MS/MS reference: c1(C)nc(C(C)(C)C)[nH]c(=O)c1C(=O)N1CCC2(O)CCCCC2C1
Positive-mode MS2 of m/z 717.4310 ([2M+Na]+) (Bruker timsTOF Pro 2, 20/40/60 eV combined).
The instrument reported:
Short: 222.138 / 717.441 | Medium: 215.080 [C10H12N2NaO2+] | Tall: 370.210 [C19H29N3NaO3+]
CCS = 280.3
